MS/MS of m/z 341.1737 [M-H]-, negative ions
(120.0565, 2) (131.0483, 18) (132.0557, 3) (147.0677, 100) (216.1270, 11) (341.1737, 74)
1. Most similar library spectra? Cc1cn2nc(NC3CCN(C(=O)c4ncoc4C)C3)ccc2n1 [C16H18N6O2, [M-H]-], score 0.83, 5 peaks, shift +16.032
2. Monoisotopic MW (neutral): 342.1804
3. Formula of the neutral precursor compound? C17H22N6O2
4. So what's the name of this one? 6-[3-({2-methylimidazo[1,2-b]pyridazin-6-yl}amino)pyrrolidine-1-carbonyl]piperidin-2-one
5. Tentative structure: Cc1cn2nc(NC3CCN(C(=O)C4CCCC(=O)N4)C3)ccc2n1
6. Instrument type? Bruker timsTOF Pro 2
7. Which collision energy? stepped 20/40/60 eV
8. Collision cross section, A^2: 187.5
